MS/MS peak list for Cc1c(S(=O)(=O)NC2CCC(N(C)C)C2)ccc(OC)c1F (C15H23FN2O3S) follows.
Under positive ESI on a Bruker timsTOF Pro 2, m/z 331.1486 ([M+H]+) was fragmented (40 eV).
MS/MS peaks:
major (>30%): [112.1129 [C7H14N+],139.0563 [C8H8FO+],155.0513,203.0182 [C8H8FO3S+]]
moderate (5-30%): [71.0738 [C4H9N+],109.0458 [C7H6F+],110.0973 [C7H12N+],167.0623,331.1491 [C15H24FN2O3S+]]
minor (<5%): [82.0659 [C5H8N+],91.0547 [C7H7+],124.0329 [C7H5FO+]]
